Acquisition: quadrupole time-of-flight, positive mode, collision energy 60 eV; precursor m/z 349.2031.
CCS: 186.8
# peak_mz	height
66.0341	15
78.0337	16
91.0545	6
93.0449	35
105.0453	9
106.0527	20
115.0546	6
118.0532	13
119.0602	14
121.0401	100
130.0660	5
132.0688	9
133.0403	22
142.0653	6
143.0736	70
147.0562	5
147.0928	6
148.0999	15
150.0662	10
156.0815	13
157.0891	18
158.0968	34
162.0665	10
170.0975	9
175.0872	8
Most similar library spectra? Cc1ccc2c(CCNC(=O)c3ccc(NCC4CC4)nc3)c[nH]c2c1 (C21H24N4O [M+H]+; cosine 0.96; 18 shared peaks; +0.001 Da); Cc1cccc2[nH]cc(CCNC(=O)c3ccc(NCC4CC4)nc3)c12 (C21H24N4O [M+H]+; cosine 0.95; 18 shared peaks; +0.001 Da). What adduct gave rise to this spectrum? [M+H]+. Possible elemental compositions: C21H24N4O (+2.3 ppm), C11H22F2N10O (+3.5 ppm), C17H30ClFN2O2 (-6.2 ppm); 33 CHNOPSFCl formulas within 10 ppm. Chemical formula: C21H24N4O. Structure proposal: Cc1cccc2c(CCNC(=O)c3ccc(NCC4CC4)nc3)c[nH]c12.
